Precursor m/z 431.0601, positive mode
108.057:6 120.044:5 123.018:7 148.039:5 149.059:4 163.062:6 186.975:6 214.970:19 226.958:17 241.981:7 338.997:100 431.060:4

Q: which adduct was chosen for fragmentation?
[M+H]+
Composition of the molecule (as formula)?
C20H19BrN2O4
Interpreted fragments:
338.997 C13H12BrN2O4+; 241.981 C9H9BrNO2+; 226.958 C8H6BrNO2+; 214.970 C8H8BrO2+; 186.975 C7H8BrO+; 163.062 C9H9NO2+; 123.018 C5H3N2O2+; 108.057 C7H8O+
Top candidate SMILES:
COc1cc(OC)c(C=NN2C(=O)C3C(C2=O)C2C=CC3C23CC3)cc1Br
MS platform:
Orbitrap ID-X, MSn scans merged into one pseudo-MS2
Collision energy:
NCE 20/30/40/60 merged
